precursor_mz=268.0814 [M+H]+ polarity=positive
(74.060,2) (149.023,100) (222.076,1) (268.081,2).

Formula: C12H13NO6
Rdbe: 7
Smiles: CC(O)(CNC(=O)c1ccc2c(c1)OCO2)C(=O)O
Instrument: Orbitrap ID-X
Collision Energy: NCE 20%
